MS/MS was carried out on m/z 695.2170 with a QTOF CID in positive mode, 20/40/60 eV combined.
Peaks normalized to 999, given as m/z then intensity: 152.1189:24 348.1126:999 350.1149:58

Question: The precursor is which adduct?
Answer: [2M+H]+
Question: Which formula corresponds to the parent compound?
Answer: C15H17N5O3S
Question: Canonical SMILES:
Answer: O=c1[nH]c2ccc(S(=O)(=O)NCC3CCn4ccnc4C3)cc2[nH]1
Question: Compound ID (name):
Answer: N-({5H,6H,7H,8H-imidazo[1,2-a]pyridin-7-yl}methyl)-2-oxo-2,3-dihydro-1H-1,3-benzodiazole-5-sulfonamide
